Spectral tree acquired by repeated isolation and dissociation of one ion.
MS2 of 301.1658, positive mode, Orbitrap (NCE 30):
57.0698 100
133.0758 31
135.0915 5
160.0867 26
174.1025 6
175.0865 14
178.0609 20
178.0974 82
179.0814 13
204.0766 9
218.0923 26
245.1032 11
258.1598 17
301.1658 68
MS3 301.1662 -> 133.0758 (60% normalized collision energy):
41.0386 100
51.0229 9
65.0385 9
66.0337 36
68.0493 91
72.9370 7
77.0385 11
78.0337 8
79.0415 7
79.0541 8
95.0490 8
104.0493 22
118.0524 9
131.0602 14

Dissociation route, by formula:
C16H21N4O2+ -(C8H12N2O2)-> C8H9N2+
{"adduct": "[M+H]+", "formula": "C16H20N4O2", "smiles": "C1(c2nc(C)cc(C(=O)Nc3cc(C(C)(C)C)no3)n2)CC1"}
